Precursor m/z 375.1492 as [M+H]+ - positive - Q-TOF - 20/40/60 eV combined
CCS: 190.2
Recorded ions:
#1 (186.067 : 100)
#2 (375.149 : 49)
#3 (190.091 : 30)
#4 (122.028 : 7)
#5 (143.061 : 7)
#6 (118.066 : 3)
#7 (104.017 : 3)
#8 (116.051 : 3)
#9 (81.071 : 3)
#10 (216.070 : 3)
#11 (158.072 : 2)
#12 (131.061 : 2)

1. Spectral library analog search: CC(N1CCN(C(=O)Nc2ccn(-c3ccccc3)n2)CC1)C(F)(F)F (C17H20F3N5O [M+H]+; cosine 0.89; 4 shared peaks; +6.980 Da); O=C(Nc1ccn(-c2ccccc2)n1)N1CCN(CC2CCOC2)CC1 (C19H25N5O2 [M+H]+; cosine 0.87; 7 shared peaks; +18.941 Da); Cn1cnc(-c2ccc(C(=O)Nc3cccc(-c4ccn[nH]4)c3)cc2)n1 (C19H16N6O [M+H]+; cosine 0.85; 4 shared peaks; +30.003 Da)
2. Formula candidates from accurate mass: C18H22N4O3S (+1.8 ppm), C16H24FN2O5P (+3.3 ppm), C18H27FO3S2 (+9.0 ppm); 103 CHNOPSFCl formulas within 10 ppm
3. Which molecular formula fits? C18H22N4O3S
4. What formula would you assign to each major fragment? 190.091 C8H16NO2S+, 186.067 C10H8N3O+, 122.028 C3H8NO2S+
5. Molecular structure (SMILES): O=C(Nc1ccn(-c2ccccc2)n1)N1CCC2(CCC2)S(=O)(=O)CC1
